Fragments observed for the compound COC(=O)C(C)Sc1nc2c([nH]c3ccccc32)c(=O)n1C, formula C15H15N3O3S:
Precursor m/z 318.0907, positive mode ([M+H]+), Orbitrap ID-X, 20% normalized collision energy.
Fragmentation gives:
# SHORT
185.0709 258.0695
# MEDIUM
213.0658 231.0462 232.0540 259.0898
# TALL
286.0646 318.0907
